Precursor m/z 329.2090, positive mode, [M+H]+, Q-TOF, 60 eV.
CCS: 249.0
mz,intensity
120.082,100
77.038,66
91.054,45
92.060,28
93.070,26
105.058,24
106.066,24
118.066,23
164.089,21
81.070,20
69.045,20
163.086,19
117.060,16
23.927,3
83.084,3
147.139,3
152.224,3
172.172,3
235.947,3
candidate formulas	C17H24N6O (+1.7 ppm), C14H25FN6O2 (-1.8 ppm), C16H29ClN4O (-3.9 ppm), C12H30FN4O3P (-6.8 ppm), C19H33ClS (+7.8 ppm); 26 CHNOPSFCl formulas within 10 ppm
formula	C17H24N6O
smiles	Cc1cc(C(=O)NC2CCCCC2)ccc1NCc1nnnn1C
